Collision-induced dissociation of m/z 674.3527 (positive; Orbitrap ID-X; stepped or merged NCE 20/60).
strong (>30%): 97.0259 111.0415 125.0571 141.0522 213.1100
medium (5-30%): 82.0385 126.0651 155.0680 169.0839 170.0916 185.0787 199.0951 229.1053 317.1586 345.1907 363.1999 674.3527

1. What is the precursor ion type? [M+Na]+
2. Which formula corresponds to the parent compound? C34H53NO11
3. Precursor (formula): C34H53NNaO11+
4. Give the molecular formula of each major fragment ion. 363.1999 C15H32NaO8+, 229.1053 C9H18NaO5+, 213.1100 C9H18NaO4+, 185.0787 C7H14NaO4+, 141.0522 C5H10NaO3+, 125.0571 C5H10NaO2+, 111.0415 C4H8NaO2+, 97.0259 C3H6NaO2+
5. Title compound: Naloxegol
6. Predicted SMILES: O(CCOCCOCCOCCOCCOC)CCOCCOC1CCC2(O)C3Cc4ccc(O)c5c4C2(CCN3CC=C)C1O5
